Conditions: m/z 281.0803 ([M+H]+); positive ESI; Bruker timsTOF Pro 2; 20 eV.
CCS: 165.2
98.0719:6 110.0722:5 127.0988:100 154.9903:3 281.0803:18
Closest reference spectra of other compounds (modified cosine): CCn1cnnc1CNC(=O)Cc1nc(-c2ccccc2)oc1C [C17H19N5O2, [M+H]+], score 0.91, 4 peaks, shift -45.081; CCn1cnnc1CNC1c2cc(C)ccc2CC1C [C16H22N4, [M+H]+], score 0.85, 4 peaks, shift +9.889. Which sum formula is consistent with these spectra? C12H13ClN4O2. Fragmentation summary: 127.0988 C5H11N4+; 110.0722 C5H8N3+; 98.0719 C4H8N3+. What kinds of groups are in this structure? amide, phenol, benzene ring, aryl chloride. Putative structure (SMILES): CCn1cnnc1CNC(=O)c1cc(Cl)ccc1O.
